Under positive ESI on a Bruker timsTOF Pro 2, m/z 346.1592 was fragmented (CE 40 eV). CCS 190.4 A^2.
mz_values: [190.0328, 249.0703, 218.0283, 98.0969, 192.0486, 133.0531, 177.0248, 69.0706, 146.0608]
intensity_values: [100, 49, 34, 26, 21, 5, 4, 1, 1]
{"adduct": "[M+H]+", "neutral_mass": "345.1511", "precursor_ion": "C18H24N3O2S+", "fragments": "249.0703 C12H13N2O2S+; 218.0283 C11H8NO2S+; 190.0328 C10H8NOS+", "formula": "C18H23N3O2S", "rdbe": "9", "groups": "amide, methoxy, secondary amine, benzene ring, piperidine, thiazole", "smiles": "COc1ccc(-c2ncc(C(=O)N(C)C3CCNCC3C)s2)cc1"}
